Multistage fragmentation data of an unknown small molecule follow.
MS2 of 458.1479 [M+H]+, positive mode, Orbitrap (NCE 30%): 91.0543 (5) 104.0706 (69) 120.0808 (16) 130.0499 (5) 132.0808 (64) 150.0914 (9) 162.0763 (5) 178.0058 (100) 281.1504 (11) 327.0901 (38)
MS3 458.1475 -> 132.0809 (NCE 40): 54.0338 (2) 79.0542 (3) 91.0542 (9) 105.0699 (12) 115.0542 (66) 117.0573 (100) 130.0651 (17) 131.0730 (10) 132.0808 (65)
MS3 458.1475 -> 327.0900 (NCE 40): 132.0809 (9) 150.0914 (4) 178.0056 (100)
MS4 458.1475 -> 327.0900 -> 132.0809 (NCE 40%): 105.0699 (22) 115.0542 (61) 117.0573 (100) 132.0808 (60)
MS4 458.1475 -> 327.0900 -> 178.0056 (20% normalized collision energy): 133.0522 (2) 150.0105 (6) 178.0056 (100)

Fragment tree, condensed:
C23H25ClN3O5+ -(C14H15ClN2O5)-> C9H10N+
C23H25ClN3O5+ -(C5H9NO3)-> C18H16ClN2O2+ -(C9H6ClNO2)-> C9H10N+
C23H25ClN3O5+ -(C5H9NO3)-> C18H16ClN2O2+ -(C9H11NO)-> C9H5ClNO+
Provide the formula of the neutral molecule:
C23H24ClN3O5
Chemical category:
Indolecarboxylic acids and derivatives
Substance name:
Ingliforib
Structure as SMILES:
O=C(NC(Cc1ccccc1)C(O)C(=O)N1CC(O)C(O)C1)c1cc2cc(Cl)ccc2[nH]1
